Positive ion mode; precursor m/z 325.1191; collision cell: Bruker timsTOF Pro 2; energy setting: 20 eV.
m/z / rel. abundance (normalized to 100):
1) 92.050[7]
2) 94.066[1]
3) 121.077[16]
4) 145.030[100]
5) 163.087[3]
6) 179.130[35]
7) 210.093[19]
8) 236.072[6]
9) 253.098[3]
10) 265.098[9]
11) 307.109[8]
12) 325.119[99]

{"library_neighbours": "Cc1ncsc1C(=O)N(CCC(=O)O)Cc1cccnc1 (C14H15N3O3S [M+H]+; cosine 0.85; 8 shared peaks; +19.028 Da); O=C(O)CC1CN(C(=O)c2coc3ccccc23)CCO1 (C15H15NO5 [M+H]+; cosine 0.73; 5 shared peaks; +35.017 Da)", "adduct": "[M+H]+", "formula": "C18H16N2O4", "fragments": "307.109 C18H15N2O3+; 265.098 C16H13N2O2+; 253.098 C15H13N2O2+; 236.072 C15H10NO2+; 163.087 C9H11N2O+; 145.030 C9H5O2+; 121.077 C7H9N2+; 92.050 C6H6N+", "rdbe": "12", "smiles": "O=C(O)CCN(Cc1cccnc1)C(=O)c1coc2ccccc12"}
